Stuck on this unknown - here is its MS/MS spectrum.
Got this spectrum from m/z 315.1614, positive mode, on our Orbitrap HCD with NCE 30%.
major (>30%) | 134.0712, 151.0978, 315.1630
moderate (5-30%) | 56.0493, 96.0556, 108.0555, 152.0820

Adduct [M+H]+ -> M = 315.1614 - 1.0073 = 314.1541 Da
18 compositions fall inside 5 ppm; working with C17H19FN4O (-0.5 ppm; RDBE 10).
Product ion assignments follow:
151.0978 C7H11N4+, loss of C10H9FO
134.0712 C7H8N3+, loss of C10H12FNO
108.0555 C5H6N3+, loss of C12H14FNO
96.0556 C4H6N3+, loss of C13H14FNO
56.0493 C3H6N+, loss of C14H14FN3O
Which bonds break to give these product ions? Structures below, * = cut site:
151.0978 *N1CC(Nc2ncccn2)C1
134.0712 *CC(C*)Nc1ncccn1
108.0555 *C(*)Nc1ncccn1
96.0556 *Nc1ncccn1
Conclusion: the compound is Cc1ccc(CCC(=O)N2CC(Nc3ncccn3)C2)cc1F, formula C17H19FN4O.
